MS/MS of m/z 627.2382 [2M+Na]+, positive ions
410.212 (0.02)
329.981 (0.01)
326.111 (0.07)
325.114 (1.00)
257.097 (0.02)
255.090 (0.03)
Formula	C14H17F3N2O2
Instrument	Bruker timsTOF Pro 2
Collision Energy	60 eV
Ccs	242.9
